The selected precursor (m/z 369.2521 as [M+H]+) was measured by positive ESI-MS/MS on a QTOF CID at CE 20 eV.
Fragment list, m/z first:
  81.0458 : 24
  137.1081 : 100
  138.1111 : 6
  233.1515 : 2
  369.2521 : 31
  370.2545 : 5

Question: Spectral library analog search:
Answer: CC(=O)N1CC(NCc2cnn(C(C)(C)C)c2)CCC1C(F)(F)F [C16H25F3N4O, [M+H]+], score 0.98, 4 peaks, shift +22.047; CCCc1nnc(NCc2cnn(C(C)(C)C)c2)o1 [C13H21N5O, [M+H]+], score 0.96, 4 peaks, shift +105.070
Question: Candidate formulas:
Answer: C16H29FN8O (0.0 ppm), C17H37ClN2O4 (+1.7 ppm), C19H28N8 (+3.1 ppm), C13H30F2N8O2 (-3.1 ppm); 29 CHNOPSFCl formulas within 10 ppm
Question: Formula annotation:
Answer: C19H28N8
Question: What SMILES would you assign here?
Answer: CC(C)(C)n1cc(CN2CCN(c3nc(C)nc4c3cnn4C)CC2)cn1
